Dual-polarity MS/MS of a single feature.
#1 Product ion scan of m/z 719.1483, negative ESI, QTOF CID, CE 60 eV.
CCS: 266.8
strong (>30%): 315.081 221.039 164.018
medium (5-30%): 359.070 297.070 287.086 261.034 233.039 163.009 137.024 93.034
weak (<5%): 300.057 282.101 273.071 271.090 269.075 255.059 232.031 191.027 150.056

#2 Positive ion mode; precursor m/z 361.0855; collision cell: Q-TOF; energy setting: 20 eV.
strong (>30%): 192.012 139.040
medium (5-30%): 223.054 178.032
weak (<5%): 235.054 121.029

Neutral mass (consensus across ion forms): 360.0778 from 719.1483 as [2M-H]-; 360.0782 from 361.0855 as [M+H]+
Q: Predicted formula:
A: C17H16N2O5S
Q: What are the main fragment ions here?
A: from the [2M-H]- precursor, 297.070 C16H13N2O2S-; 287.086 C15H15N2O2S-; 221.039 C10H9N2O2S-; 164.018 C8H6NOS-; 137.024 C7H5O3-
Q: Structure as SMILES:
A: Cc1oc(CN(C)C(=O)c2ccc3c(c2)NC(=O)CS3)cc1C(=O)O
Q: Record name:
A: 2-methyl-5-{[N-methyl-1-(3-oxo-3,4-dihydro-2H-1,4-benzothiazin-6-yl)formamido]methyl}furan-3-carboxylic acid
